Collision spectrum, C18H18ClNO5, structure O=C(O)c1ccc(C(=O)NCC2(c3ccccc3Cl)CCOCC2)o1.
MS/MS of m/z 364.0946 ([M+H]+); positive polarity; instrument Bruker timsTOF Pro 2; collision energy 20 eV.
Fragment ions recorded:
  125.016 (17%)
  139.003 (28%)
  139.032 (4%)
  156.030 (45%)
  163.032 (16%)
  165.047 (7%)
  168.030 (51%)
  179.063 (5%)
  191.063 (23%)
  209.074 (17%)
  346.085 (5%)
  364.095 (100%)
